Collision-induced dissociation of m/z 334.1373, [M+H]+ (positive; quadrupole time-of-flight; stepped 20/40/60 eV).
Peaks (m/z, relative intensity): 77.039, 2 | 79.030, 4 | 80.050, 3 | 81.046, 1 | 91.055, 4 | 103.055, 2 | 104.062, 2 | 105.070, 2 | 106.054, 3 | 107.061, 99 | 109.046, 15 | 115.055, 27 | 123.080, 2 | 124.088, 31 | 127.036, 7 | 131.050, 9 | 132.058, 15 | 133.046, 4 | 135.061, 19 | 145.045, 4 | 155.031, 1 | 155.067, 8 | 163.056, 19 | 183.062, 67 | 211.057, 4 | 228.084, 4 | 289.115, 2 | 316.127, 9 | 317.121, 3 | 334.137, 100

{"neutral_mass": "333.1289", "candidate_formulas": "C14H18F3N3O3 (0.0 ppm), C12H23N5O2S2 (+2.1 ppm), C17H17F2N3O2 (+3.4 ppm); 52 CHNOPSFCl formulas within 10 ppm", "formula": "C17H17F2N3O2", "precursor_ion": "C17H18F2N3O2+", "smiles": "CC(NC(=O)C1Cc2ccccc2OC1C(F)F)c1cnccn1", "name": "(2RS,3RS)-2-(difluoromethyl)-N-[(1S)-1-(pyrazin-2-yl)ethyl]-3,4-dihydro-2H-1-benzopyran-3-carboxamide"}
